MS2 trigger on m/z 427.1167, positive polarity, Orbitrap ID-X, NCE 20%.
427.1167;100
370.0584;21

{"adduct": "[M+H]+", "candidate_formulas": "C21H19ClN4O4 (-0.1 ppm), C11H23Cl2F3N8S (-0.3 ppm), C12H23N6O7PS (+1.8 ppm), C11H19F5N6O4S (-3.4 ppm), C20H22ClF2N2O2P (+4.4 ppm); 137 CHNOPSFCl formulas within 5 ppm", "formula": "C21H19ClN4O4", "fragments": "370.0584 C18H13ClN3O4+", "smiles": "COc1cc2nccc(Oc3ccc(NC(=O)NC4CC4)c(Cl)c3)c2cc1C(N)=O", "name": "Lenvatinib"}
